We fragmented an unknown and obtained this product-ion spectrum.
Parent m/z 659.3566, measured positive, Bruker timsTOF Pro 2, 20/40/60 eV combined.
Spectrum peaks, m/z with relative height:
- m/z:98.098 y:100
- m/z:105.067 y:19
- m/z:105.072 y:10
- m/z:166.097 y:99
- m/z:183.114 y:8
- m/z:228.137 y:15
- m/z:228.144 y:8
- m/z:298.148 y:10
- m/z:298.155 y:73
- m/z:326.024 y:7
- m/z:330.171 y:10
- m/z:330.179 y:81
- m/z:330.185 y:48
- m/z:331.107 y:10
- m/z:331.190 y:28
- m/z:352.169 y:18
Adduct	[2M+H]+
Formula	C18H23N3O3
Name	2-[3-(methoxymethyl)phenyl]-1-[2-(1,2,4-oxadiazol-3-yl)azepan-1-yl]ethan-1-one
Smiles	COCc1cccc(CC(=O)N2CCCCCC2c2ncon2)c1
